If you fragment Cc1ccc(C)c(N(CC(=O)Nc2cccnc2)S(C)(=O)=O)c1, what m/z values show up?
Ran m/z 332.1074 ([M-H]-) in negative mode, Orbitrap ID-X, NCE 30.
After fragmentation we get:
less abundant [5–30 %]: 78.9854, 93.0454, 238.0544. abundant [> 30 %]: 254.1301.
